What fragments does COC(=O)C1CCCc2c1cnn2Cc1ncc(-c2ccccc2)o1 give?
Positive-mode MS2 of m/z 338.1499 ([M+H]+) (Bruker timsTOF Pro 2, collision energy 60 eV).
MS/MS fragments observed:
- +++ [>30%]: 103.0552
- ++ [5-30%]: 77.0391 [C6H5+]	105.0344
Collision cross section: 186.2
